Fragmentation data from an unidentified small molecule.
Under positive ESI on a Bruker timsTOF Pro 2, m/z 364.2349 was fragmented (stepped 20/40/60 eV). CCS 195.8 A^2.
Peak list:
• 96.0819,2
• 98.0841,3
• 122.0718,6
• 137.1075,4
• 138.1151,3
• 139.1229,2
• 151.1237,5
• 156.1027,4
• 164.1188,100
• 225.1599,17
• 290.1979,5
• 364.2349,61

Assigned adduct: [M+H]+. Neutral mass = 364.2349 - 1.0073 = 363.2276 Da.
Within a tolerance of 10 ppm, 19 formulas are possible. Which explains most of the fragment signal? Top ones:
C18H29N5O3 +1.6 ppm, 100%
C12H30N9O2P +4.4 ppm, 100%
C16H26FN9 -5.2 ppm, 86%
C16H28F3N5O +8.3 ppm, 94%
C13H27F2N9O -8.4 ppm, 97%
Rather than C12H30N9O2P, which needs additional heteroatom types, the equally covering C18H29N5O3 is selected (+1.6 ppm, RDBE 7).
So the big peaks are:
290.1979 C15H24N5O+, loss of C3H6O2 (methyl acetate or propionic acid)
225.1599 C12H21N2O2+, loss of C6H9N3O
164.1188 C9H14N3+, loss of C9H16N2O3
156.1027 C8H14NO2+, loss of C10H16N4O
151.1237 C9H15N2+, loss of C9H15N3O3
137.1075 C8H13N2+, loss of C10H17N3O3
122.0718 C6H8N3+, loss of C12H22N2O3
98.0841 C5H10N2+, loss of C13H20N3O3
Structural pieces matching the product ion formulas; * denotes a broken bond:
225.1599 *CCCC(*)N1CCN(C(=O)COCC)CC1
156.1027 *CCN(CC*)C(=O)COCC
122.0718 *CN(*)c1cc(C)nn1C
Pretty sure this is n1c(C)cc(N2CCCC(N3CCN(C(=O)COCC)CC3)C2=O)n1C - formula checks out as C18H29N5O3.
